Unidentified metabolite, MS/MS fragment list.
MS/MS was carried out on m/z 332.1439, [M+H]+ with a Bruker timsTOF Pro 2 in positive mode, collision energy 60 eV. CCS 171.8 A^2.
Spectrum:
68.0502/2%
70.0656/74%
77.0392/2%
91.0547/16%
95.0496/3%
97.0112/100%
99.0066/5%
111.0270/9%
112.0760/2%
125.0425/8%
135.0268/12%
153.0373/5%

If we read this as [M+H]+, the neutral should be 332.1439 - 1.0073 = 331.1366 Da.
Of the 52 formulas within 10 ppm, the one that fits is C17H21N3O2S (+3.6 ppm, RDBE 9).
Assigned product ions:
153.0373 C8H9OS+, loss of C9H13N3O
135.0268 C8H7S+, loss of C9H15N3O2
125.0425 C7H9S+, loss of C10H13N3O2
111.0270 C6H7S+, loss of C11H15N3O2
97.0112 C5H5S+, loss of C12H17N3O2
95.0496 C6H7O+, loss of C11H15N3OS
70.0656 C4H8N+, loss of C13H14N2O2S; pyrrolinium (proline/pyrrolidine immonium)
Candidate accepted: O=C(CCCc1cccs1)N1CCCC1c1noc(C2CC2)n1, C17H21N3O2S.
